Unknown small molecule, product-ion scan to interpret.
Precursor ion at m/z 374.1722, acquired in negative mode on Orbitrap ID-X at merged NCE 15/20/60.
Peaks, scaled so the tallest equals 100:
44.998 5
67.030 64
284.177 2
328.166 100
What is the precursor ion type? [M+HCOO]-. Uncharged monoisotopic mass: 329.1739. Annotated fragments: 328.166 C18H22N3O3-; 67.030 C3H3N2-; 44.998 CHO2-. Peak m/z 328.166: C18H22N3O3-. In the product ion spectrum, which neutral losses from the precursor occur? CH2O2 (formic acid from the adduct) to 328.166. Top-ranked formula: C18H23N3O3. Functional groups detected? carboxylic acid; alcohol; secondary amine; benzene ring; pyrazole. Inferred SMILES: Cc1ccccc1CNC1CC(Cn2cc(C(=O)O)cn2)CC1O.
